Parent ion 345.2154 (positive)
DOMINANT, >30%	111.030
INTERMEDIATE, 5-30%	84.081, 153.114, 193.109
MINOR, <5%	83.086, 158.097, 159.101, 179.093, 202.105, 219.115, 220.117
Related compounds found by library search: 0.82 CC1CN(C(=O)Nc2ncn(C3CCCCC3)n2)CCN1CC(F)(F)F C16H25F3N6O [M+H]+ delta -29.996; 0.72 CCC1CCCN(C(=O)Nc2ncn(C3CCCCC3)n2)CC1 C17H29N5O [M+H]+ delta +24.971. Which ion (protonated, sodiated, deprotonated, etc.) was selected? [M+H]+. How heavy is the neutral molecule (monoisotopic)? 344.2073. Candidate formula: C16H24N8O. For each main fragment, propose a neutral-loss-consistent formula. 193.109 C9H13N4O+; 111.030 C3H3N4O+; 84.081 C5H10N+. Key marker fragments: 84.081 = tetrahydropyridinium (piperidine type). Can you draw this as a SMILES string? O=C(Nc1ncn(C2CCCCC2)n1)N1CCCC(n2cncn2)C1. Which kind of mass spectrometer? Bruker timsTOF Pro 2. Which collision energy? 40 eV. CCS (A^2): 184.0.
